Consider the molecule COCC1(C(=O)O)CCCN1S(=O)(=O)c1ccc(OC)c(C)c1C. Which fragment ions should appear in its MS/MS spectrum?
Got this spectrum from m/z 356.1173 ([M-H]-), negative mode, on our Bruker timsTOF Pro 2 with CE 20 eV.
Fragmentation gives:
strong (>30%): 199.0434 [C9H11O3S-] 280.1020 [C14H18NO3S-]
medium (5-30%): 198.0356 265.0782 356.1190 [C16H22NO6S-]
weak (<5%): 135.0821 [C9H11O-]
CCS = 178.3
